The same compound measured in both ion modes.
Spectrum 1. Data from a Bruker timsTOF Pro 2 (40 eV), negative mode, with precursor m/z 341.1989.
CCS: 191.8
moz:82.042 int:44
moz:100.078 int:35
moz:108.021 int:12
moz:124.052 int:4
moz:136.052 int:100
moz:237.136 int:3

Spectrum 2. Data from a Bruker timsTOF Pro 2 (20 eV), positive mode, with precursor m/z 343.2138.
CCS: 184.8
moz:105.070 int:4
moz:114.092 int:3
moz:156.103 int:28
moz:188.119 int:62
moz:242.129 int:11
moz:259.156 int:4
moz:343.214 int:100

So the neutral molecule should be 342.2062 from 341.1989 as [M-H]-, 342.2065 from 343.2138 as [M+H]+.
formula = C19H26N4O2
fragments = from the [M+H]+ precursor, 259.156 C14H19N4O+, 242.129 C14H16N3O+, 188.119 C11H14N3+, 156.103 C8H14NO2+, 105.070 C8H9+
smiles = CC(C)(C)C(=O)NCCC(=O)Nc1ccnn1CCc1ccccc1
